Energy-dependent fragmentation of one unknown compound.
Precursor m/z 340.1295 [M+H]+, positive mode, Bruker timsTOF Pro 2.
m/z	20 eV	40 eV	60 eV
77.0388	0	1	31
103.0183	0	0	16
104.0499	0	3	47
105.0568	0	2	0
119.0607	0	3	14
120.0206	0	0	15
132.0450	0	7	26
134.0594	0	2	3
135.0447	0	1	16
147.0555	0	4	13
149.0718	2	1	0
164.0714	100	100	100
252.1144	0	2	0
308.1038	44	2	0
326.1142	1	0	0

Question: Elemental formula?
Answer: C18H17N3O4
Question: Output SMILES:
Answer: COC(=O)c1cccc(NCC(=O)N2CC(=O)Nc3ccccc32)c1
